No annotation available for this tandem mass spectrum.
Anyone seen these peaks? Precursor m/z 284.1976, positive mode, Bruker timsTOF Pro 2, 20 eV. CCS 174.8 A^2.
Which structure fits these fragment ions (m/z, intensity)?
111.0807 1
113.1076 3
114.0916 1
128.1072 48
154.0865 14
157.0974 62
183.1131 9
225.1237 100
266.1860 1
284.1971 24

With [M+H]+ as the ion type, we get M = 284.1976 - 1.0073 = 283.1903.
Mass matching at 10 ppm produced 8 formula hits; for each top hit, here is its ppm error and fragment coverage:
C14H25N3O3 +2.6 ppm, 100%
C12H27F2N3S +3.3 ppm, 43%
C8H26N7O2P +6.2 ppm, 26%
In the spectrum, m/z 157.0974 is attributed to C7H13N2O2+ from C14H25N3O3, which C12H27F2N3S cannot reproduce.
best_formula=C14H25N3O3 ppm_error=+2.6 rdbe=4
Fragments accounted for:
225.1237 C11H17N2O3+, loss of C3H9N
183.1131 C9H15N2O2+, loss of C5H11NO
157.0974 C7H13N2O2+, loss of C7H13NO
154.0865 C8H12NO2+, loss of C6H14N2O
128.1072 C7H14NO+, loss of C7H12N2O2
Fragment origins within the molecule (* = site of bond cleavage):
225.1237 *C(=O)CCNC(=O)N1CCC2(CCOC2)C1
183.1131 *CNC(=O)N1CCC2(CCOC2)C1
157.0974 *C(=O)NCCC(=O)NCCC
154.0865 *C(=O)N1CCC2(CCOC2)C1
Note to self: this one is CCCNC(=O)CCNC(=O)N1CCC2(CCOC2)C1, C14H25N3O3.
